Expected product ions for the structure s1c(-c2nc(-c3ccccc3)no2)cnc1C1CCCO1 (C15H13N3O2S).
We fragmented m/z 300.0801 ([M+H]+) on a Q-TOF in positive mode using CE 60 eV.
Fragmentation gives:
136.0226:100[C7H6NS+] 77.0391:47[C6H5+] 124.0223:29[C6H6NS+] 109.0111:21[C6H5S+] 145.0410:16[C8H5N2O+] 110.0059:13[C5H4NS+] 80.0499:13 97.0109:12 98.0061:10[C4H4NS+] 116.0506:8 122.0056:8[C6H4NS+] 161.0168:7 104.0495:6 83.9917:5[C3H2NS+] 92.0501:5 117.0445:4[C7H5N2+] 171.0585:4 93.0576:4 85.0113:4 96.9986:4[C4H3NS+]
Ion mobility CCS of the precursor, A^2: 172.7
